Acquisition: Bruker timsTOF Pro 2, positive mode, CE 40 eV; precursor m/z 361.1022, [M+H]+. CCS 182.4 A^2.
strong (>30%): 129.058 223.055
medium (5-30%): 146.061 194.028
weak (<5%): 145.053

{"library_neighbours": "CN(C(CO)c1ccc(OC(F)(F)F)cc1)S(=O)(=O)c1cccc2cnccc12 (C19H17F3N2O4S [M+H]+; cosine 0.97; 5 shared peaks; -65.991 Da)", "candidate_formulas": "C18H17FN2O3S (+1.5 ppm), C15H22Cl2N4S (+1.9 ppm), C18H12N6O3 (-6.0 ppm); 123 CHNOPSFCl formulas within 10 ppm", "formula": "C18H17FN2O3S", "smiles": "C(O)C(c1ccc(F)cc1)N(C)S(=O)(=O)c1cccc2cnccc12"}
